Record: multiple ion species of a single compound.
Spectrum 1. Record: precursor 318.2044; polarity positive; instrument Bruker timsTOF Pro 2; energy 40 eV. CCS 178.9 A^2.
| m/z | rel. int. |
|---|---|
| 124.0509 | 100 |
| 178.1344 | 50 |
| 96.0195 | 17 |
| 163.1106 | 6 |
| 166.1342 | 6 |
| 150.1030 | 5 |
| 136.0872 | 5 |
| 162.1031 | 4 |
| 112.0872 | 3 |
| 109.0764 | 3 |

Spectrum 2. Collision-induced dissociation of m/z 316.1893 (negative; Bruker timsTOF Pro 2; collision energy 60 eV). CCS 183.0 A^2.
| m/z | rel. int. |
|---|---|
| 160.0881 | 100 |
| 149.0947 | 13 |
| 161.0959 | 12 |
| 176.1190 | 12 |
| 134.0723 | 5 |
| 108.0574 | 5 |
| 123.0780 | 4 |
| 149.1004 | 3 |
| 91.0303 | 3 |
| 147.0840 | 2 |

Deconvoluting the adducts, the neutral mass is 317.1971 from 318.2044 as [M+H]+; 317.1966 from 316.1893 as [M-H]-.
Give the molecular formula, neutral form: C15H23N7O
Can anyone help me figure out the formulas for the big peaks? from the [M+H]+ precursor, 178.1344 C10H16N3+, 166.1342 C9H16N3+, 150.1030 C8H12N3+, 124.0509 C5H6N3O+, 96.0195 C3H2N3O+
Give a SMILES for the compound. CCn1ncc(C(=O)N2CCCCC2c2n[nH]c(C(C)C)n2)n1
Identity: 1-(2-ethyl-2H-1,2,3-triazole-4-carbonyl)-2-[5-(propan-2-yl)-1H-1,2,4-triazol-3-yl]piperidine
